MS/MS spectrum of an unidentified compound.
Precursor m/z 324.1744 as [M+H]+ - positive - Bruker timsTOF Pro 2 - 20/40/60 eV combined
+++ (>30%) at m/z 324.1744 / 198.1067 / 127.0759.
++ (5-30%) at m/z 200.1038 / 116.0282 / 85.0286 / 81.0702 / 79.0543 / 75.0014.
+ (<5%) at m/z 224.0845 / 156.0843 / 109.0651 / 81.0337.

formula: C16H25N3O2S
smiles: O=C(CCC1CCCO1)Nc1nnc(CC2CCCCC2)s1
name: N-[5-(cyclohexylmethyl)-1,3,4-thiadiazol-2-yl]-3-(oxolan-2-yl)propanamide
